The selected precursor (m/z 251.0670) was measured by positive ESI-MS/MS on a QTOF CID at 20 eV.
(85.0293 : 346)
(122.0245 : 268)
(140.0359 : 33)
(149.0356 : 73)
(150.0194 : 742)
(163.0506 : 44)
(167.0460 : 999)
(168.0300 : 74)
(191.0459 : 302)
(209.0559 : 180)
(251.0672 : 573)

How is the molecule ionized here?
[M+H]+
Candidate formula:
C11H10N2O5
Major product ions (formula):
191.0459 C9H7N2O3+; 167.0460 C7H7N2O3+; 150.0194 C7H4NO3+; 122.0245 C6H4NO2+; 85.0293 C4H5O2+
Canonical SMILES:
O=C1CC(NC(=O)c2ccc(C(=O)O)cn2)CO1
Chemical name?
6-{[(3S)-5-oxooxolan-3-yl]carbamoyl}pyridine-3-carboxylic acid
